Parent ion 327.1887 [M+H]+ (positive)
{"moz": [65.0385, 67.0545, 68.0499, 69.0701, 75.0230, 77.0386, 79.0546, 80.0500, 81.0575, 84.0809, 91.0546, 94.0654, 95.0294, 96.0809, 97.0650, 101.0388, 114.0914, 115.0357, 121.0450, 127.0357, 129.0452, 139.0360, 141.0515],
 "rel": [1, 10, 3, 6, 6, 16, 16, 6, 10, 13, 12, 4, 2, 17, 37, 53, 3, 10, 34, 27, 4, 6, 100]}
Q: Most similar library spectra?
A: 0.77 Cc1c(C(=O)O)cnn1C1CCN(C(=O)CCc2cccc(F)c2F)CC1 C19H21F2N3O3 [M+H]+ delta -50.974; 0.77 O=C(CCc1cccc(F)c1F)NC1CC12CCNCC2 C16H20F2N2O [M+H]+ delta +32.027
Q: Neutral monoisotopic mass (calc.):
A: 326.1806
Q: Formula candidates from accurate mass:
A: C10H24F2N8S (+0.5 ppm), C18H28FO2P (+1.0 ppm), C12H30N4O2S2 (+1.2 ppm), C17H24F2N2O2 (+2.6 ppm); 30 CHNOPSFCl formulas within 10 ppm
Q: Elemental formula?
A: C17H24F2N2O2
Q: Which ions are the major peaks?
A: 141.0515 C8H7F2+, 127.0357 C7H5F2+, 121.0450 C8H6F+, 101.0388 C8H5+, 97.0650 C6H9O+, 96.0809 C6H10N+, 79.0546 C6H7+, 77.0386 C6H5+
Q: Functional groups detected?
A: amide, tertiary amine, benzene ring, aryl fluoride
Q: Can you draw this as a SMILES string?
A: CN(C)C1(CNC(=O)CCc2cccc(F)c2F)CCOCC1
Q: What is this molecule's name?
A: 3-(2,3-difluorophenyl)-N-{[4-(dimethylamino)oxan-4-yl]methyl}propanamide
Q: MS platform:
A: Bruker timsTOF Pro 2
Q: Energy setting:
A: 60 eV
Q: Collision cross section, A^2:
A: 168.4
